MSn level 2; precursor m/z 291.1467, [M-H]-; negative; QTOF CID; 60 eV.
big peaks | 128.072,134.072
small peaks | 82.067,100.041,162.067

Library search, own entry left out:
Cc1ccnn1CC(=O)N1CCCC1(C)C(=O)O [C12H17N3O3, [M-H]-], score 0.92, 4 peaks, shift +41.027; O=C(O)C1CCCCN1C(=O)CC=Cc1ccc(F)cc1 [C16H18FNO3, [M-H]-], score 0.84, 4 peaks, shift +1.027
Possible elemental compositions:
C14H20N4O3 (+1.5 ppm), C12H25N2O4P (-4.2 ppm), C13H25ClN2O3 (-4.8 ppm), C14H23ClF2N2 (+7.5 ppm); 14 CHNOPSFCl formulas within 10 ppm
Predicted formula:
C14H20N4O3
Peak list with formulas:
162.067 C8H8N3O-, 134.072 C7H8N3-, 128.072 C6H10NO2-, 100.041 C4H6NO2-
Write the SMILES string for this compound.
CC1CCC(C(=O)O)N1C(=O)Cc1nc(C2CC2)nn1C
Which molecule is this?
rac-(2R,5R)-1-[2-(3-cyclopropyl-1-methyl-1H-1,2,4-triazol-5-yl)acetyl]-5-methylpyrrolidine-2-carboxylic acid
